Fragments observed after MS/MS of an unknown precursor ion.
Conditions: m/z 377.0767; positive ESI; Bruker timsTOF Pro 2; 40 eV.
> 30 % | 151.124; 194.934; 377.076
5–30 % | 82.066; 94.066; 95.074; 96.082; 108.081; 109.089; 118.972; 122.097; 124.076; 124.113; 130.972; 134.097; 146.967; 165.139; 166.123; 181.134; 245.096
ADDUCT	[M+H]+
FORMULA	C15H21ClN2O3S2
GROUPS	secondary amine, sulfonamide, piperidine, pyrrolidine, thiophene, aryl chloride
SMILES	Cc1cc(S(=O)(=O)N2CC3(CCNCC3)C3COCC32)sc1Cl
